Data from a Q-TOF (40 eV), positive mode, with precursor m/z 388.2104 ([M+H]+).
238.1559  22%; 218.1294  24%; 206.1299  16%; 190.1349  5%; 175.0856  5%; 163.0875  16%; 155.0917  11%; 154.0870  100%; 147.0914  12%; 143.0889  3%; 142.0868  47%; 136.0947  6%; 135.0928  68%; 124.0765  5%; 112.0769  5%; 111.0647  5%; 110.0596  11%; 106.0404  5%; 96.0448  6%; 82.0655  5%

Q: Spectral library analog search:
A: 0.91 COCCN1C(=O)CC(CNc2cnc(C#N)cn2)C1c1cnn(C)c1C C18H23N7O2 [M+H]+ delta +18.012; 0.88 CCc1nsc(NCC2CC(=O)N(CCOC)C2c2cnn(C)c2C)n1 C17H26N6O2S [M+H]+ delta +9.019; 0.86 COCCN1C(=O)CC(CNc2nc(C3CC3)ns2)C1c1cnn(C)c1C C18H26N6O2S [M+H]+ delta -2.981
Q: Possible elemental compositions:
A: C16H30N5O4P (-1.1 ppm), C17H30ClN5O3 (-1.5 ppm), C18H25N7O3 (+3.2 ppm), C19H34NO3PS (+8.8 ppm); 60 CHNOPSFCl formulas within 10 ppm
Q: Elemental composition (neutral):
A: C18H25N7O3
Q: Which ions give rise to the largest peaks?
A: 238.1559 C12H20N3O2+; 218.1294 C12H16N3O+; 206.1299 C11H16N3O+; 163.0875 C9H11N2O+; 154.0870 C8H12NO2+; 147.0914 C9H11N2+; 142.0868 C7H12NO2+; 135.0928 C8H11N2+
Q: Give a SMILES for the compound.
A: COCCN1C(=O)CC(CNc2cncc(C(N)=O)n2)C1c1cnn(C)c1C
